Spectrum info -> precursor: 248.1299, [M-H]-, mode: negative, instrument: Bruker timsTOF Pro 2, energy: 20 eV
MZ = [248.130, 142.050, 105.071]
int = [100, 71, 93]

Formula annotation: C14H19NO3. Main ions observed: 142.050 C6H8NO3-, 105.071 C8H9-. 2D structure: Cc1cccc(CC(=O)NCC2(O)CCOC2)c1.
